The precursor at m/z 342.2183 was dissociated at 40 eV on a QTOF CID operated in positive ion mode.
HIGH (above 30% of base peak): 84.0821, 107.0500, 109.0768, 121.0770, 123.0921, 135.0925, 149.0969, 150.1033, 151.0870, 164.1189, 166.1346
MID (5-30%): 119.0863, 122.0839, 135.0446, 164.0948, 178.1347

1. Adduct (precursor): [M+H]+
2. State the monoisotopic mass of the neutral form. 341.2103
3. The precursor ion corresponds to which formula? C20H28N3O2+
4. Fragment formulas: 166.1346 C9H16N3+, 164.1189 C9H14N3+, 150.1033 C8H12N3+, 135.0925 C8H11N2+, 109.0768 C6H9N2+
5. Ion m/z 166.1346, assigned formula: C9H16N3+
6. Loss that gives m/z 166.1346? C11H12O2
7. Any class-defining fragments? 84.0821 = tetrahydropyridinium (piperidine type)
8. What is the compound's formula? C20H27N3O2
9. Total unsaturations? 9
10. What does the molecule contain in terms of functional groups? amide, benzene ring, piperidine, pyrazole
11. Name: 1-[4-(1-methyl-1H-pyrazol-4-yl)piperidin-1-yl]-2-[4-(propan-2-yl)phenoxy]ethan-1-one
12. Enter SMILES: CC(C)c1ccc(OCC(=O)N2CCC(c3cnn(C)c3)CC2)cc1
